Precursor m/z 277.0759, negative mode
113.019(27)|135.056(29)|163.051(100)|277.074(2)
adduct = [M-H]-
formula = C12H14N4O2S
fragments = 163.051 C8H7N2O2-, 135.056 C7H7N2O-, 113.019 C4H5N2S-
smiles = Cc1nc(C)c(CC(=O)Nc2ncc(C)s2)c(=O)[nH]1
instrument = Bruker timsTOF Pro 2
collision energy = 20/40/60 eV combined
ccs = 165.6
